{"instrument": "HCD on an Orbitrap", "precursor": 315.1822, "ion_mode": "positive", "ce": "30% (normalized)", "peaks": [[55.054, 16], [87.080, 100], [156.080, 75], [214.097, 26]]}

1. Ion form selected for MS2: [M+H]+
2. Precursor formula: C17H23N4O2+
3. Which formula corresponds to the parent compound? C17H22N4O2
4. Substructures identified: amide; methoxy; benzene ring
5. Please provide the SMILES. COCC(C)(C)C(=O)N1CCc2c(nnn2-c2ccccc2)C1
